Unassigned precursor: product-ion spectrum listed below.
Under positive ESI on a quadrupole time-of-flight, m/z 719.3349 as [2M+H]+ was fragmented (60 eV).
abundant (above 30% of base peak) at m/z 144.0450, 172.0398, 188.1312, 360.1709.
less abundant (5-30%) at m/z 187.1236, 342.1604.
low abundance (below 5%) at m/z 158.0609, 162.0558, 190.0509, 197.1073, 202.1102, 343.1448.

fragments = 360.1709 C22H22N3O2+, 188.1312 C12H16N2+, 187.1236 C12H15N2+, 172.0398 C10H6NO2+, 144.0450 C9H6NO+
formula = C22H21N3O2
groups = amide; aniline nitrogen; benzene ring; pyridine; piperidine
smiles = O=C(c1cc2ccccc2c(=O)[nH]1)N1CC2CCCCN2c2ccccc21
name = 3-{5H,6H,6aH,7H,8H,9H,10H-pyrido[1,2-a]quinoxaline-5-carbonyl}-1,2-dihydroisoquinolin-1-one
